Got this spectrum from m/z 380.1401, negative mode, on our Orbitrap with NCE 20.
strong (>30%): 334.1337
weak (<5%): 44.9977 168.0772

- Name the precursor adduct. [M+HCOO]-
- Monoisotopic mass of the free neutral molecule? 335.1416
- From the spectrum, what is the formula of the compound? C15H21N5O2S
- Neutral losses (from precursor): CH2O2 (formic acid from the adduct) to 334.1337
- Best-matching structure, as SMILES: NC(=O)C1(O)CCN(c2nn3cc(C4CCCC4)nc3s2)CC1
